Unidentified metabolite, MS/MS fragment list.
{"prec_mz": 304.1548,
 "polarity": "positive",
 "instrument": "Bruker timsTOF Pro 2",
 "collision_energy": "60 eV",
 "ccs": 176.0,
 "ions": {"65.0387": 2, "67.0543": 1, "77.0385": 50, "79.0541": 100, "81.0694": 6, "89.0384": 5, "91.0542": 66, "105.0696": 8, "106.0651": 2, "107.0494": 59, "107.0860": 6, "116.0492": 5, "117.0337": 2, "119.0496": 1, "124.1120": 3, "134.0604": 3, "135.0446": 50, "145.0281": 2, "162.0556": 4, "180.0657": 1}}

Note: [M+H]+ assumed; M = 304.1548 - 1.0073 = 303.1475 Da.
10 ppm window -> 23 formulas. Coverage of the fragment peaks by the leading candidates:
C10H21N7O2S -0.7 ppm, 97%
C17H21NO4 +1.5 ppm, 100%
C11H22N5O3P +4.9 ppm, 97%
C10H18FN7O3 +6.6 ppm, 97%
C15H20F3NO2 +9.6 ppm, 96%
The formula C17H21NO4 best accounts for the observed fragments, at +1.5 ppm and RDBE 8.
Proposed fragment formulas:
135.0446 C8H7O2+, loss of C9H15NO2
107.0494 C7H7O+, loss of C10H15NO3
91.0542 C7H7+, loss of C10H15NO4; benzyl/tropylium
79.0541 C6H7+, loss of C11H15NO4
77.0385 C6H5+, loss of C11H17NO4; phenyl
Putative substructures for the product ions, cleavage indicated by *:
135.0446 *Cc1ccc(C(=O)O)cc1
107.0494 *C(=O)c1ccc(*)cc1
91.0542 *Cc1ccc(*)cc1
79.0541 *c1ccc(*)cc1
Identified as 4-({[(1R,3R,5S,8S)-8-hydroxybicyclo[3.2.1]octan-3-yl]carbamoyl}methyl)benzoic acid (C17H21NO4); SMILES: O=C(Cc1ccc(C(=O)O)cc1)NC1CC2CCC(C1)C2O
